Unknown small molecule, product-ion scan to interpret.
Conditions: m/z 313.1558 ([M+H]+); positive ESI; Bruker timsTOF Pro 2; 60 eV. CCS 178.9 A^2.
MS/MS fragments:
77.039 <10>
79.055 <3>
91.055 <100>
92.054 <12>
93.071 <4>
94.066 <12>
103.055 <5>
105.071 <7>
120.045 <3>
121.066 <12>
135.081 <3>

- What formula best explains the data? C18H20N2O3
- 2D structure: CNC(=O)c1cccc(NC(=O)CCc2ccccc2OC)c1
- What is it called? 3-[3-(2-methoxyphenyl)propanamido]-N-methylbenzamide
